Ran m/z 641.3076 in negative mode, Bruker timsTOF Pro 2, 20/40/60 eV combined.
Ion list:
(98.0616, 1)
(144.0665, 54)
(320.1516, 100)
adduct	[2M-H]-
formula	C17H23NO5
smiles	CC(C)Oc1cccc(CC(=O)N2CCCC(O)(C(=O)O)C2)c1
